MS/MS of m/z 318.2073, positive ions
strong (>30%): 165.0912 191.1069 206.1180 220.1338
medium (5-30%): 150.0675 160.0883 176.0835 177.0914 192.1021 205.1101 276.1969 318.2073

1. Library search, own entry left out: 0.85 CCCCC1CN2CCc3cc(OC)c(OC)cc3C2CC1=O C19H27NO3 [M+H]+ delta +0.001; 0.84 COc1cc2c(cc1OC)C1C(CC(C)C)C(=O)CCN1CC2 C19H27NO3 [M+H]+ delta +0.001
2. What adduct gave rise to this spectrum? [M+H]+
3. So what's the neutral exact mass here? 317.1991
4. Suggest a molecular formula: C19H27NO3
5. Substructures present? ketone, methoxy, tertiary amine, benzene ring
6. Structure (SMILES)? COc1cc2c(cc1OC)C1CC(=O)C(CC(C)C)CN1CC2
7. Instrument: Orbitrap ID-X
8. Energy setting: 45% (normalized)
